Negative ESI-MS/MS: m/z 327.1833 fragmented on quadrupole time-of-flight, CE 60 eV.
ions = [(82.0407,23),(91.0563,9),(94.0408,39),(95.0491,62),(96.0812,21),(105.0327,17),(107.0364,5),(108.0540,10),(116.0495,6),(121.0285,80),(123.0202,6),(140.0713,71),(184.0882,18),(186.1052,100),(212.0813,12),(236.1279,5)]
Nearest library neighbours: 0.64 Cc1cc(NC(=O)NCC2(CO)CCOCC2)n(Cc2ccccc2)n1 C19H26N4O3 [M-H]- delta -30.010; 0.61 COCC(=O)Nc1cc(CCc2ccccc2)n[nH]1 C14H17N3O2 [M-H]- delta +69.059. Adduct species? [M-H]-. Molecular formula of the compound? C18H24N4O2. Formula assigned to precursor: C18H23N4O2-. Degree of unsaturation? 9. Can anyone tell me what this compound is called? 2,2-dimethyl-N-({[3-(2-phenylethyl)-1H-pyrazol-5-yl]carbamoyl}methyl)propanamide. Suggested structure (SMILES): CC(C)(C)C(=O)NCC(=O)Nc1cc(CCc2ccccc2)n[nH]1.
